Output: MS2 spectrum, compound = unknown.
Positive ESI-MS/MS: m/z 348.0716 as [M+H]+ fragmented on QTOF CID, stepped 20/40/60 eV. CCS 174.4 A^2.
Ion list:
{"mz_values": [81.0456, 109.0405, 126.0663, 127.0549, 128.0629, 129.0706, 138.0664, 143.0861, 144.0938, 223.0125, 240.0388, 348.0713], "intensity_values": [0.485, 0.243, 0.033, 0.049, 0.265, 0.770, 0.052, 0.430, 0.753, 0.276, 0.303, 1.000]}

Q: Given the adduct [M+H]+, what is the neutral mass? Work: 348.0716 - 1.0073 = 347.0643 Da.
The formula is C16H18BrN3O (+2.9 ppm, RDBE 9).
Candidate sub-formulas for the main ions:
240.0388 C11H15BrN+, loss of C5H4N2O
223.0125 C11H12Br+, loss of C5H7N3O
144.0938 C11H12+, loss of C5H7BrN3O
143.0861 C11H11+, loss of C5H8BrN3O
129.0706 C10H9+, loss of C6H10BrN3O
128.0629 C10H8+, loss of C6H11BrN3O
81.0456 C4H5N2+, loss of C12H14BrNO
Assign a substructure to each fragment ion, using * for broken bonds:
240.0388 *N1CCCC1c1ccc(Br)c(C)c1
223.0125 *CCCC(*)c1ccc(Br)c(C)c1
81.0456 *Cc1ccn[nH]1
The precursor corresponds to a C16H18BrN3O species with structure Cc1cc(C2CCCN2C(=O)Cc2ccn[nH]2)ccc1Br.
